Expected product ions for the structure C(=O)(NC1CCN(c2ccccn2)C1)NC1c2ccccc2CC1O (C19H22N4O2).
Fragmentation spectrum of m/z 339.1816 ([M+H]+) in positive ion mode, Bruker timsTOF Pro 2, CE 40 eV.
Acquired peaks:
- strong (over 30%): 133.0658 / 147.0925 / 164.1190 / 190.0981
- medium (5 to 30%): 105.0706 / 107.0610 / 119.0608 / 132.0689 / 145.0766
- weak (up to 5%): 78.0342 / 91.0544 / 115.0550 / 130.0656 / 136.0876 / 162.0675 / 162.1030 / 172.0875
Collision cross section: 180.1
